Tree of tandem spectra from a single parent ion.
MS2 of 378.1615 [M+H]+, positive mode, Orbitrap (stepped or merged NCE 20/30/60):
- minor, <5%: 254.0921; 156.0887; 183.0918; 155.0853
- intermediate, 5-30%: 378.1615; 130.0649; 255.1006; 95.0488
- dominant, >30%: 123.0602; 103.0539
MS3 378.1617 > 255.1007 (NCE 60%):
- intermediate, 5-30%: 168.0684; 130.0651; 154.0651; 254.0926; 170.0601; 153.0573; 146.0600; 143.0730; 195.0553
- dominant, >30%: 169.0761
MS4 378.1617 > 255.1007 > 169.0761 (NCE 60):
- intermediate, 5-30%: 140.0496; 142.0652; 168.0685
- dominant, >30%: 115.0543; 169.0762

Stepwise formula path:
C22H21FN3O2+ -(C8H8F)-> C14H13N3O2+ -(C3H4NO2)-> C11H9N2+
{"formula": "C22H20FN3O2", "class": "Amino acids, peptides, and analogues", "smiles": "c1(C2=C(NCCc3ccc(F)cc3)C(=O)N(C)C2=O)c(C)[nH]c2ccccc12", "name": "IM-12"}
